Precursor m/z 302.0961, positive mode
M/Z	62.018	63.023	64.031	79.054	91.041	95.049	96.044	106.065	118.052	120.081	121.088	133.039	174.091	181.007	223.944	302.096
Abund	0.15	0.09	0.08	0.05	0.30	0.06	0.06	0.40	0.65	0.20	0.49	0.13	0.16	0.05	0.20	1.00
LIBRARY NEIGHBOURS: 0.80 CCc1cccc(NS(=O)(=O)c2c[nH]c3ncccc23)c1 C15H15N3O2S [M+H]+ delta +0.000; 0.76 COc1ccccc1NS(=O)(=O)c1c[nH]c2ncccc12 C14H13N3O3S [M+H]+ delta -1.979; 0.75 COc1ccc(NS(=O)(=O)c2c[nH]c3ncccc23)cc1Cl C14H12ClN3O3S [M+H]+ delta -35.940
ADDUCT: [M+H]+
FORMULA: C15H15N3O2S
PRECURSOR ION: C15H16N3O2S+
SMILES: c1(C)ccc(C)cc1NS(=O)(=O)c1c[nH]c2ncccc12
INSTRUMENT: Orbitrap ID-X, MSn scans merged into one pseudo-MS2
COLLISION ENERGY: NCE 20/30/40/45/60 merged
